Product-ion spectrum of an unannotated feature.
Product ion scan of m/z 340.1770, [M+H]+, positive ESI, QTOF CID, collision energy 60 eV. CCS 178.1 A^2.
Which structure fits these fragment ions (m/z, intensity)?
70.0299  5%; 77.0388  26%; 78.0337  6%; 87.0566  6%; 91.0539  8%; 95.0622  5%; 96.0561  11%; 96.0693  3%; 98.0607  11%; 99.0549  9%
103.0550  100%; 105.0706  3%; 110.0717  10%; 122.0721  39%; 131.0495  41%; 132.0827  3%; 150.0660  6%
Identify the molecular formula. C18H21N5O2
Elucidated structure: O=C1CC(c2ccccc2)N(C(=O)C2CCc3nncn3C2)CCN1
